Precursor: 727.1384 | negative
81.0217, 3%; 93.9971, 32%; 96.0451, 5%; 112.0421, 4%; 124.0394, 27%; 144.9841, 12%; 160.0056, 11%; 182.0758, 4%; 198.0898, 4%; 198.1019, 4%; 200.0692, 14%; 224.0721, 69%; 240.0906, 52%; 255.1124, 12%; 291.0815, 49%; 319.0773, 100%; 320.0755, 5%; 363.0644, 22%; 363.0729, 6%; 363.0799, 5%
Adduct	[2M-H]-
Neutral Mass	364.0729
Formula	C16H16N2O6S
Rdbe	10
Groups	carboxylic acid; amide; sulfonamide; benzene ring; furan
Smiles	c12ccccc1CC(C(=O)O)N(C(=O)c1ccc(S(=O)(=O)NC)o1)C2
Instrument	Bruker timsTOF Pro 2
Collision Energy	60 eV
Ccs	243.6
